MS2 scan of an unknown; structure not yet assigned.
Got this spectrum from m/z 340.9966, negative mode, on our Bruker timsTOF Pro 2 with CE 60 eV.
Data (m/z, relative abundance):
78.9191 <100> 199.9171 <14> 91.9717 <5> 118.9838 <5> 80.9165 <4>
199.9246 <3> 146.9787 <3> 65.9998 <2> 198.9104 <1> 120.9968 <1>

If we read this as [M-H]-, the neutral should be 340.9966 + 1.0073 = 342.0039 Da.
Elemental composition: C13H15BrN2O2S, +0.3 ppm, RDBE 7.
Going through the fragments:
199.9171 C6H3BrNS-, loss of C7H11NO2
118.9838 C6HNS-, loss of C7H13BrNO2
78.9191 Br-, loss of C13H14N2O2S; bromide
Substructure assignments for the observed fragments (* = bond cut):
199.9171 *c1cc2cc(Br)sc2[nH]1
118.9838 *c1cc2cc(*)sc2[nH]1
The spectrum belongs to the C13H15BrN2O2S compound CCC1CN(C(=O)c2cc3cc(Br)sc3[nH]2)CCO1.
